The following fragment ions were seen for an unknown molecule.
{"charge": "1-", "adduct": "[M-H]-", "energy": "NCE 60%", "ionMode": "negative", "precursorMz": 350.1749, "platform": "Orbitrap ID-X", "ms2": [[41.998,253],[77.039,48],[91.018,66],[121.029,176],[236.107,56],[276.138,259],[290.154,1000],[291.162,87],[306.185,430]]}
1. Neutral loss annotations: CO2 (carbon dioxide) to 306.185
2. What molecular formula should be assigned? C22H25NO3
3. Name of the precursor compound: Tamibarotene
4. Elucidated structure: CC1(C)CCC(C)(C)c2cc(NC(=O)c3ccc(C(=O)O)cc3)ccc21
